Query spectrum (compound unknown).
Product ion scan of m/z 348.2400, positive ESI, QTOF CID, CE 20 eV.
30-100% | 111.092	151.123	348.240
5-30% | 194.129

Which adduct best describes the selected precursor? [M+H]+. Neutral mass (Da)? 347.2321. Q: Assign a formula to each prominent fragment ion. 194.129 C10H16N3O+, 151.123 C9H15N2+, 111.092 C6H11N2+. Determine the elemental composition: C18H29N5O2. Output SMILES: CCc1noc(CC)c1CNC(=O)NC(CC)c1c(C)nn(C)c1C.
